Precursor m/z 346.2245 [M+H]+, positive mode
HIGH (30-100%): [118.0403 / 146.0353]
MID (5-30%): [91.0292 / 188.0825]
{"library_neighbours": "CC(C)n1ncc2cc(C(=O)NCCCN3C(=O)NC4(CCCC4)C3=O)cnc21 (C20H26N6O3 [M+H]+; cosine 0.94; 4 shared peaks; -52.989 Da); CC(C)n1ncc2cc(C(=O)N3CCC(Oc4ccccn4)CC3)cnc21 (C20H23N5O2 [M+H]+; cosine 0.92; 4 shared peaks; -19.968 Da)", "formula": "C18H27N5O2", "fragments": "188.0825 C10H10N3O+, 146.0353 C7H4N3O+, 118.0403 C6H4N3+", "name": "1-{3-methyl-4-[1-(propan-2-yl)-1H-pyrazolo[3,4-b]pyridine-5-carbonyl]piperazin-1-yl}propan-2-ol", "smiles": "CC(O)CN1CCN(C(=O)c2cnc3c(cnn3C(C)C)c2)C(C)C1", "instrument": "Bruker timsTOF Pro 2", "collision_energy": "60 eV", "ccs": "195.2"}
